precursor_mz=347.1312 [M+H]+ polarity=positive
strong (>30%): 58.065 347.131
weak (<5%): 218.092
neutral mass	346.1241
formula	C17H16F2N4O2
groups	tertiary amine, urea, benzene ring, aryl fluoride
smiles	CN(C)Cc1noc2ccc(NC(=O)Nc3c(F)cccc3F)cc12
instrument	Orbitrap ID-X
collision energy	NCE 20
